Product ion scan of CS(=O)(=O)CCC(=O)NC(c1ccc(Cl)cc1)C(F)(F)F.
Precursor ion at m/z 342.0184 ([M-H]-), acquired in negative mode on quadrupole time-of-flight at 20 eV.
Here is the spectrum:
78.986 472 CH3O2S-
98.992 44
195.998 93 C9H4ClFNO-
218.038 41
219.010 201
222.013 48 C11H6ClFNO-
239.015 117
322.012 157 C12H11ClF2NO3S-
342.019 999 C12H12ClF3NO3S-
CCS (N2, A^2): 168.5
